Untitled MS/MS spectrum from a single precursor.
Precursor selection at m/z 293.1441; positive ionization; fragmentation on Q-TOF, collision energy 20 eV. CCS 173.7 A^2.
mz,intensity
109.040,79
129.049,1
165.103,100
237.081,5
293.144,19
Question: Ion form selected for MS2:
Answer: [M+H]+
Question: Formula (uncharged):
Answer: C14H20N4OS
Question: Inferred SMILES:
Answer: Cc1csc(CNC(=O)c2cnn(C(C)(C)C)c2C)n1
